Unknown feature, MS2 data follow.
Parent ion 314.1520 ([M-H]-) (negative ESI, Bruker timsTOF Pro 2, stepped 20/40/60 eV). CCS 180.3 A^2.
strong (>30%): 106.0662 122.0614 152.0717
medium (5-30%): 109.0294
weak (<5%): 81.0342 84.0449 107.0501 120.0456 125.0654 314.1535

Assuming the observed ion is [M-H]-, M is 314.1520 + 1.0073 = 315.1593 Da.
Note: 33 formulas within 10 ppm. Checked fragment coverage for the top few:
C14H22FN3O4 -0.5 ppm, 100%
C17H21N3O3 +3.1 ppm, 98%
C14H25N3O3S -7.6 ppm, 100%
C10H18FN9O2 +8.0 ppm, 100%
Tied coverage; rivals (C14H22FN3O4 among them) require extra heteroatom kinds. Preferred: C17H21N3O3, +3.1 ppm, RDBE 9.
Taking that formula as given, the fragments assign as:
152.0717 C8H10NO2-, loss of C9H10N2O
122.0614 C7H8NO-, loss of C10H12N2O2
109.0294 C6H5O2-, loss of C11H15N3O
106.0662 C7H8N-, loss of C10H12N2O3
84.0449 C4H6NO-, loss of C13H14N2O2
Bond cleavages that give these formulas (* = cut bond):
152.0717 *N1CCOC(c2ccco2)C1
106.0662 *Cc1ccncc1C
84.0449 *C1CN(*)CCO1
These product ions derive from Cc1cnccc1CCNC(=O)N1CCOC(c2ccco2)C1, molecular formula C17H21N3O3.
Positional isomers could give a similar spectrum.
